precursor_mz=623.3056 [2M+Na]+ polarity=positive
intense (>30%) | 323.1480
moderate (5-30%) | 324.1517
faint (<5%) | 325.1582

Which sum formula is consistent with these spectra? C16H20N4O2. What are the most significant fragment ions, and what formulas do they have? 323.1480 C16H20N4NaO2+. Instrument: Bruker timsTOF Pro 2. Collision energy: 40 eV. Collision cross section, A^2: 249.8.
